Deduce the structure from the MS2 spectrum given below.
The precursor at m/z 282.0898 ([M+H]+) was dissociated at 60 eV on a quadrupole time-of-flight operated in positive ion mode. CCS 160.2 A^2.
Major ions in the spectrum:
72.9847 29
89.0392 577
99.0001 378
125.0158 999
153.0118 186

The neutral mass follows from [M+H]+ as 282.0898 - 1.0073 = 281.0825 Da.
formula_candidates=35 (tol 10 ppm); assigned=C14H16ClNO3; error=+2.3 ppm; rdbe=7
Top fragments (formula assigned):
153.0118 C8H6ClO+, loss of C6H11NO2
125.0158 C7H6Cl+, loss of C7H11NO3; chlorobenzyl
89.0392 C7H5+, loss of C7H12ClNO3
The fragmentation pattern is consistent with Cc1ccc(C(=O)N(CC(=O)O)CC2CC2)c(Cl)c1, formula C14H16ClNO3.
